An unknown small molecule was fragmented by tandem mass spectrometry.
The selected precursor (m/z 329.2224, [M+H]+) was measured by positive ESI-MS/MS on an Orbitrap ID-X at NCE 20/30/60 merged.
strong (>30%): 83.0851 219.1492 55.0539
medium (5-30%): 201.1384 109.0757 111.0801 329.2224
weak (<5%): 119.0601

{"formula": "C20H28N2O2", "rdbe": "8", "groups": "amide; benzene ring", "name": "N-{2-[(cyclohexylcarbonyl)amino]phenyl}cyclohexanecarboxamide", "smiles": "c1(NC(=O)C2CCCCC2)ccccc1NC(=O)C1CCCCC1"}
